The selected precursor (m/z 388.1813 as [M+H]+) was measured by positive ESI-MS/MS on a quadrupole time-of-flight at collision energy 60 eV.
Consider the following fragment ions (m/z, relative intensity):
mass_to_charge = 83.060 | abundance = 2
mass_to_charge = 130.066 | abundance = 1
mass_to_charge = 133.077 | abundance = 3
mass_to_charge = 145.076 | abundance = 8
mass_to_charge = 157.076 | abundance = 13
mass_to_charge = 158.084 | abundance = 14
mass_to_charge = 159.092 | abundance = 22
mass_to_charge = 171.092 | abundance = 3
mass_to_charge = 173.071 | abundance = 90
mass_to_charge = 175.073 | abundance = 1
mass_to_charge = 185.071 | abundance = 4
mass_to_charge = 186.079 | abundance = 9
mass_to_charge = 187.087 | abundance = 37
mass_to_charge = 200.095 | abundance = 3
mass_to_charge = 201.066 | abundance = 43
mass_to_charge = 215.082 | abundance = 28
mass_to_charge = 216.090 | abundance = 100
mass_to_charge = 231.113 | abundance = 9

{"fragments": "231.113 C13H15N2O2+, 215.082 C12H11N2O2+, 187.087 C11H11N2O+, 185.071 C11H9N2O+", "formula": "C19H25N5O2S", "smiles": "c1(NC(c2cc(OC)cc(OC)c2)c2nccn2C)nc(CC(C)C)ns1"}
